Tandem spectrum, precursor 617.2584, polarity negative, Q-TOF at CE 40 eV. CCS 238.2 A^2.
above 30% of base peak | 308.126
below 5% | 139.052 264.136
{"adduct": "[2M-H]-", "neutral_mass": "309.1325", "formula": "C14H19N3O5", "smiles": "CCC1(C(=O)O)CCN(C(=O)c2cn(C)c(=O)n(C)c2=O)C1"}
